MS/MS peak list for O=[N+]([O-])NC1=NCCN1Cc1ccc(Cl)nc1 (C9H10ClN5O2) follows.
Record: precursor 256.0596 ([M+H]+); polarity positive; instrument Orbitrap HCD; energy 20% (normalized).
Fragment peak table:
# >30%
84.0555, 175.0980, 209.0592
# 5-30%
56.0495, 128.0261, 174.0901, 210.0669, 212.0588, 256.0598
# <5%
99.0552, 126.0104
